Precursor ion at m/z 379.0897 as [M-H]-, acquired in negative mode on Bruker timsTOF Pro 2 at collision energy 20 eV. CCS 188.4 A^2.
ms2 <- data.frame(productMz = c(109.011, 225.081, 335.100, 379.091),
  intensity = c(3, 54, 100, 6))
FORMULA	C18H21ClN2O3S
PRECURSOR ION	C18H20ClN2O3S-
FRAGMENTS	335.100 C17H20ClN2OS-; 225.081 C11H14ClN2O-
RDBE	9
SMILES	COc1ccc(Cl)c(N2CCN(Cc3cc(C(=O)O)sc3C)CC2)c1
